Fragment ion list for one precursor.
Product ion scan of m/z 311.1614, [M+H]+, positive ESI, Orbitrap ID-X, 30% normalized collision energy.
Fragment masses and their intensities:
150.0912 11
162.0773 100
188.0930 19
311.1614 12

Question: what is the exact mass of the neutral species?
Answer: 310.1542
Question: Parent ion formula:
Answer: C16H19N6O+
Question: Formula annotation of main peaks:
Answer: 188.0930 C9H10N5+; 162.0773 C7H8N5+; 150.0912 C9H12NO+
Question: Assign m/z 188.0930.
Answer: C9H10N5+
Question: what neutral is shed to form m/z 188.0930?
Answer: C7H9NO
Question: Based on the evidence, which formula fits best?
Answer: C16H18N6O
Question: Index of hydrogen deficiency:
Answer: 11
Question: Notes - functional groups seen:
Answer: methoxy; aniline nitrogen; nitrile; benzene ring; piperazine; pyrimidine
Question: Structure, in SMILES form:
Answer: COc1ccccc1N1CCN(c2ncc(C#N)c(N)n2)CC1
